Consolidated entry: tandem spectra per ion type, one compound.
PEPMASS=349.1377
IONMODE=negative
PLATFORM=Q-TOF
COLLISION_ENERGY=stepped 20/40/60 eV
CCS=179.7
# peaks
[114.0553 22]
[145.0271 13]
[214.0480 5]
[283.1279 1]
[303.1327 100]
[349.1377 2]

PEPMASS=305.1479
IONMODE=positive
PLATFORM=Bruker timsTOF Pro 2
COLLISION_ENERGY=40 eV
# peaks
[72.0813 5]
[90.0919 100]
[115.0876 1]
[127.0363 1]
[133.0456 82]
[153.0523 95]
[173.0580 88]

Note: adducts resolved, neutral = 304.1395 from 349.1377 as [M+HCOO]-, 304.1406 from 305.1479 as [M+H]+.
Provide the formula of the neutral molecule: C14H19F3N2O2. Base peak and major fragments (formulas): from the [M+H]+ precursor, 173.0580 C9H8F3+, 90.0919 C4H12NO+, 72.0813 C4H10N+. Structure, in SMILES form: CCC(CO)NC(=O)NC(C)c1ccc(C(F)(F)F)cc1.
